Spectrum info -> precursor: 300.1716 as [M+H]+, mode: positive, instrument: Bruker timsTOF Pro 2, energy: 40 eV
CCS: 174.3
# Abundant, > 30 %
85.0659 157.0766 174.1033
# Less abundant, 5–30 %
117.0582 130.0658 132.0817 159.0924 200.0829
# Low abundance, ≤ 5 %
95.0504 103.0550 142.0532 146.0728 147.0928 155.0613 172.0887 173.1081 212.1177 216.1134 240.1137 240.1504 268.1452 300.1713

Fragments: 216.1134 C12H14N3O+, 200.0829 C11H10N3O+, 174.1033 C10H12N3+, 146.0728 C8H8N3+, 132.0817 C9H10N+, 130.0658 C9H8N+, 117.0582 C8H7N+, 85.0659 C5H9O+
Formula: C17H21N3O2
Groups: methoxy, pyridine
Smiles: COC1(Cc2nc(-c3nccc4c3CCCC4)no2)CCC1
